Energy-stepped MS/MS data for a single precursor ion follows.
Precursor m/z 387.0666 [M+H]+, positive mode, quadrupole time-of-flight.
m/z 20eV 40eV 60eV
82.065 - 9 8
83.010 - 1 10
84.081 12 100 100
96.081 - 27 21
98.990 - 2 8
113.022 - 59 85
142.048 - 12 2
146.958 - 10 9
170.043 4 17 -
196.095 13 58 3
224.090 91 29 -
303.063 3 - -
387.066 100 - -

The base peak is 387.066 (C13H18F3N2O4S2+) when the collision energy is low and 84.081 (C5H10N+) when it is high.
1. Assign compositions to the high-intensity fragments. 196.095 C8H13F3NO+, 142.048 C4H7F3NO+, 113.022 C3H4F3O+, 96.081 C6H10N+, 84.081 C5H10N+, 83.010 C2H2F3+
2. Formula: C13H17F3N2O4S2
3. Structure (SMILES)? O=C(COCC(F)(F)F)N1CCC(NS(=O)(=O)c2cccs2)CC1
